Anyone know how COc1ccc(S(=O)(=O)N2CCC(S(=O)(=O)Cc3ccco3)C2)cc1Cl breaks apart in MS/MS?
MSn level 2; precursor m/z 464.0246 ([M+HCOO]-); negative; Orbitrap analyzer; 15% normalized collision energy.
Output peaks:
m/e	height
44.998	406
144.996	36
274.031	42
337.992	1000
418.018	705
